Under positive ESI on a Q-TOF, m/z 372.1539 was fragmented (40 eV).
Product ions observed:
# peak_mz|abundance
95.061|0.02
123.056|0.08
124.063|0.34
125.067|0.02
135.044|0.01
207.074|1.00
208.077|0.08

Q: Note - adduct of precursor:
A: [M+H]+
Q: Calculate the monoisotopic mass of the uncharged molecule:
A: 371.1457
Q: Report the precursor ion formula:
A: C17H21F3N3O3+
Q: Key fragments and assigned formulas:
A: 207.074 C8H10F3N2O+, 124.063 C6H8N2O+, 123.056 C6H7N2O+
Q: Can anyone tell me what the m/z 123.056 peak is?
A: C6H7N2O+
Q: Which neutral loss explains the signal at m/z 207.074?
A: C9H11NO2
Q: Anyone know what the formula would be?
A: C17H20F3N3O3
Q: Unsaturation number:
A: 8
Q: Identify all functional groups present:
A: tertiary amine; benzene ring; pyrazole; trifluoromethyl
Q: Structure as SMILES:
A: Cc1nn(C)c(OCC(F)(F)F)c1CN(C)Cc1ccc2c(c1)OCO2
